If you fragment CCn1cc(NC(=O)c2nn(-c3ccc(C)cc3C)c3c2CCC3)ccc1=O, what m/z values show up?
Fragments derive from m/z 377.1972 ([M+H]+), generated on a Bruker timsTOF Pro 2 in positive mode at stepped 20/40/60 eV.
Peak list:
# +++ [30-100%]
377.198 165.067 137.035
# ++ [5-30%]
239.118 213.139 119.025
# + [0-5%]
184.110 158.097
